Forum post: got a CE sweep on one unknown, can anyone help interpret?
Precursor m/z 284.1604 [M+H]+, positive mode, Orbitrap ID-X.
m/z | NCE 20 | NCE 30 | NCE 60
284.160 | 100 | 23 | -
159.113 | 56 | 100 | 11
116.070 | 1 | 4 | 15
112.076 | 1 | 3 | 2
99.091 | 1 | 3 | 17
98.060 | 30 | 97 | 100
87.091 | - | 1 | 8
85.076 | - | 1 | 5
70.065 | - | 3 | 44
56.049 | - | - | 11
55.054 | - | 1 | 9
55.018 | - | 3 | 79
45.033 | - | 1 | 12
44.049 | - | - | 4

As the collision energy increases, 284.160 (C13H22N3O4+) gives way to 98.060 (C5H8NO+) as the dominant ion.
fragments: 159.113 C7H15N2O2+, 116.070 C5H10NO2+, 99.091 C5H11N2+, 98.060 C5H8NO+, 70.065 C4H8N+, 56.049 C3H6N+, 55.018 C3H3O+, 45.033 C2H5O+
formula: C13H21N3O4
smiles: C1(C(=O)N2CCN(C(=O)COC)CC2)CCCC(=O)N1
